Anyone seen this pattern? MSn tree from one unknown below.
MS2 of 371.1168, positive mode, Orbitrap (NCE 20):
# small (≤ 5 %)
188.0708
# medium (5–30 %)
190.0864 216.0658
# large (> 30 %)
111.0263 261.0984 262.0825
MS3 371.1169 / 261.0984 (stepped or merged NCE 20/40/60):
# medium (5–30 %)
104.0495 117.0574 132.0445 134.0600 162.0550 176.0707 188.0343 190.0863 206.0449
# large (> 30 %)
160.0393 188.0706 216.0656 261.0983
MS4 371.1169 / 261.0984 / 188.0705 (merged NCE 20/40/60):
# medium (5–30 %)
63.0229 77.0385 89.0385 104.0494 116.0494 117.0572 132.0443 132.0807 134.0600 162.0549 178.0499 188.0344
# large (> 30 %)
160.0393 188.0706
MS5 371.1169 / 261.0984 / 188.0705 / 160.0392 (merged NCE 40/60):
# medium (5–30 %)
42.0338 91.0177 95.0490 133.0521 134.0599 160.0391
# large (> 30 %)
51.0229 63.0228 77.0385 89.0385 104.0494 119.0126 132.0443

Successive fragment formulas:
C18H19N4O3S+, minus C6H6S gives C12H13N4O3+
Which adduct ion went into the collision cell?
[M+H]+
Based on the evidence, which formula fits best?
C18H18N4O3S
Top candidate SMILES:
Cc1c(C(=O)NC(C)c2ccsc2)nnn1-c1ccc2c(c1)OCCO2
